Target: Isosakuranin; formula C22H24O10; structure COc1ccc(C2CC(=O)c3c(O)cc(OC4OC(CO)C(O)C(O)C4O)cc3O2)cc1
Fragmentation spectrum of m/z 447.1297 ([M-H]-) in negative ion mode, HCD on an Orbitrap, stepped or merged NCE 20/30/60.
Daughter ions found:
107.0136 47 C6H3O2-
151.0035 138 C7H3O4-
164.0113 199 C8H4O4-
270.0527 53 C15H10O5-
285.0759 999 C16H13O5-
309.0759 156 C18H13O5-
327.0864 80 C18H15O6-
447.1289 112 C22H23O10-
